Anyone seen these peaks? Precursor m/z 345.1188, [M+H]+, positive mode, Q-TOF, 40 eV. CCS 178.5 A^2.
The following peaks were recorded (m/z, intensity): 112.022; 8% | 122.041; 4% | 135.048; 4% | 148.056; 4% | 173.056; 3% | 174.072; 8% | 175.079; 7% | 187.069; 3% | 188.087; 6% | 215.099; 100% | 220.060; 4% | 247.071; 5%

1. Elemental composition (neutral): C17H17FN4OS
2. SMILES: Cc1nnc(CSCc2nn(-c3ccc(F)cc3)c3c2CCC3)o1
